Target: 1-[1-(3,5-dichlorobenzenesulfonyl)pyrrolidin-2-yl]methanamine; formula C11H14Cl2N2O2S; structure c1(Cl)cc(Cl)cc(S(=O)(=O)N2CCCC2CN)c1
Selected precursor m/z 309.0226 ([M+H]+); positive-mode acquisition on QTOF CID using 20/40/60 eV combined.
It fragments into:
82.0655 3 C5H8N+
83.0733 2 C5H9N+
84.0813 5 C5H10N+
108.9842 19 C6H2Cl+
144.9610 79 C6H3Cl2+
172.9671 16
208.9231 19 C6H3Cl2O2S+
237.9498 22 C7H6Cl2NO2S+
291.9965 100 C11H12Cl2NO2S+
309.0231 35 C11H15Cl2N2O2S+
